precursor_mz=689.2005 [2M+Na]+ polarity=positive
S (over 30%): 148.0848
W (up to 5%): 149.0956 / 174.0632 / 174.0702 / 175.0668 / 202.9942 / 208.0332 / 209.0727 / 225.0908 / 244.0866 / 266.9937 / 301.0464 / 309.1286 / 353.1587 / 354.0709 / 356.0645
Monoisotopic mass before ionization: 333.1060
Best-fit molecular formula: C15H16FN5OS
Main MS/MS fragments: 148.0848 C6H11N3Na+
Structural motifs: urea, benzene ring, pyrazole, thiazole, aryl fluoride
Best-matching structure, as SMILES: Cc1cc2sc(NC(=O)NCCc3ccn(C)n3)nc2cc1F
Instrument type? Bruker timsTOF Pro 2
Collision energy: 60 eV
Collision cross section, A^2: 261.0
